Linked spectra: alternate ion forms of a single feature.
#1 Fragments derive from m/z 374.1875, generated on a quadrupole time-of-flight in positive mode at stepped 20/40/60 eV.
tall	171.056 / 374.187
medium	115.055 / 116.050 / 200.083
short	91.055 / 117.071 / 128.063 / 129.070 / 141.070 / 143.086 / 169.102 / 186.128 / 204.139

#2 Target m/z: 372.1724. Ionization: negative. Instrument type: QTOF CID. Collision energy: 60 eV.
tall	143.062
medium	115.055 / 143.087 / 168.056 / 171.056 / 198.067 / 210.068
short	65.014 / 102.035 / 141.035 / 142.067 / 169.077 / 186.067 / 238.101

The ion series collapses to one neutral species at 373.1802 from 374.1875 as [M+H]+, 373.1797 from 372.1724 as [M-H]-.
Based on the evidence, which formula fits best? C23H23N3O2. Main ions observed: from the [M-H]- precursor, 210.068 C12H8N3O-, 198.067 C11H8N3O-, 171.056 C10H7N2O-, 143.087 C11H11-, 143.062 C9H7N2-. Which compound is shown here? 5-phenyl-3-{3-phenyl-octahydropyrano[4,3-b]pyrrole-1-carbonyl}-1H-pyrazole. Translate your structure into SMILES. O=C(c1cc(-c2ccccc2)[nH]n1)N1CC(c2ccccc2)C2COCCC21.
